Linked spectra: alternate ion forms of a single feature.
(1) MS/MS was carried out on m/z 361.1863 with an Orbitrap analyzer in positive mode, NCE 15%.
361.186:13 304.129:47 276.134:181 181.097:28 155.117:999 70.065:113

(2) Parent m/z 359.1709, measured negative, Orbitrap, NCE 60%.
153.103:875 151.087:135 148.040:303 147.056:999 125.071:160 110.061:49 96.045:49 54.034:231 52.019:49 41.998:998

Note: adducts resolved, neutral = 360.1790 from 361.1863 as [M+H]+; 360.1782 from 359.1709 as [M-H]-.
Question: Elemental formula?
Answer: C18H24N4O4
Question: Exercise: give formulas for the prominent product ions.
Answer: from the [M+H]+ precursor, 304.129 C15H18N3O4+; 276.134 C14H18N3O3+; 155.117 C8H15N2O+; 70.065 C4H8N+
Question: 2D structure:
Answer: C1(C(=O)NC2CC2)CCCN1C(=O)NCc1cccc(OCC(N)=O)c1
